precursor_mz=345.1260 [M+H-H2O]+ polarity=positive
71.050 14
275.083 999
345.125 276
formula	C18H22N2O4S
fragments	275.083 C14H15N2O2S+
rdbe	9
smiles	COc1cc2c(cc1OC)C(CC(=O)O)N(Cc1csc(C)n1)CC2
name	2-{6,7-dimethoxy-2-[(2-methyl-1,3-thiazol-4-yl)methyl]-1,2,3,4-tetrahydroisoquinolin-1-yl}acetic acid
instrument	Bruker timsTOF Pro 2
collision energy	20 eV
ccs	176.9
